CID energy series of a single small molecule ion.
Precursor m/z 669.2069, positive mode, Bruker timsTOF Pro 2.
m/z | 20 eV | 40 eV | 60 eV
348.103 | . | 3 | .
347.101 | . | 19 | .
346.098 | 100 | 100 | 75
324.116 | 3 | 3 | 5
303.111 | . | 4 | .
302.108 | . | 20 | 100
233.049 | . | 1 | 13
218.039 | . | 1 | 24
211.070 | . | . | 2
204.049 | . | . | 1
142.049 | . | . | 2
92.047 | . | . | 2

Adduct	[2M+Na]+
Formula	C15H15F2N3O3
Smiles	Fc1cccc(F)c1N1CCC(n2nc(CCC)oc2=O)C1=O
